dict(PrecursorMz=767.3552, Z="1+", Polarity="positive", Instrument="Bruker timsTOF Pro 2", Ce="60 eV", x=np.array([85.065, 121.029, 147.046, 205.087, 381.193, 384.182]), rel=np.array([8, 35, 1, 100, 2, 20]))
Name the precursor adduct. [2M+H]+
Determine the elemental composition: C22H25NO5
Any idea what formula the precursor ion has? C44H51N2O10+
Sum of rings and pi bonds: 11
Structure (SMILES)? CN(CC1COc2ccccc2O1)C(=O)c1ccc(OCC2CCCO2)cc1
